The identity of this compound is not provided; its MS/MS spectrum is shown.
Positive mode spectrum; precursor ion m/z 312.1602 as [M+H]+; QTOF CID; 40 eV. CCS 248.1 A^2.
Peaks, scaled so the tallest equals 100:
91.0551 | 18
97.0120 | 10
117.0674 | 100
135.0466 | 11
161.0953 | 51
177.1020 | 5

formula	C19H21NO3
smiles	O=C(NC1(c2ccccc2)CCOCC1)c1occ2c1CCC2
